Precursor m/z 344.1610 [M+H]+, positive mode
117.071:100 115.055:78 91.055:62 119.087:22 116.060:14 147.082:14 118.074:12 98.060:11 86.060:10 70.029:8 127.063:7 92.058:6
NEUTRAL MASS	343.1532
FORMULA	C18H21N3O4
FRAGMENTS	117.071 C9H9+, 115.055 C9H7+, 91.055 C7H7+
GROUPS	amide, benzene ring, morpholine
SMILES	Cc1nnc(C2COCCN2C(=O)COc2ccc3c(c2)CCC3)o1
NAME	2-(2,3-dihydro-1H-inden-5-yloxy)-1-[3-(5-methyl-1,3,4-oxadiazol-2-yl)morpholin-4-yl]ethan-1-one
INSTRUMENT	Bruker timsTOF Pro 2
COLLISION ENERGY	60 eV
CCS	174.3
